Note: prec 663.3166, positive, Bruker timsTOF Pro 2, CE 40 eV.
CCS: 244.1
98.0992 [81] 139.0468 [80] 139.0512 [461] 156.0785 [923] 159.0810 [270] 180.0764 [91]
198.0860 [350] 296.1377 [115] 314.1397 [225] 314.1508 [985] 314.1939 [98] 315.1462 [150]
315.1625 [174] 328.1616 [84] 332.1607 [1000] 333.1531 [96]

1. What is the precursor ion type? [2M+H]+
2. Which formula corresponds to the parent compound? C17H21N3O4
3. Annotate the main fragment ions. 332.1607 C17H22N3O4+, 314.1508 C17H20N3O3+, 198.0860 C8H12N3O3+, 156.0785 C6H10N3O2+, 139.0512 C6H7N2O2+
4. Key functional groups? amide; alcohol; methoxy; benzene ring; pyrrolidine; pyrazole
5. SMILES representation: COc1cccc(C2CC(O)CN2C(=O)c2cc(OC)n(C)n2)c1
6. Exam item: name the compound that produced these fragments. 1-(5-methoxy-1-methyl-1H-pyrazole-3-carbonyl)-5-(3-methoxyphenyl)pyrrolidin-3-ol
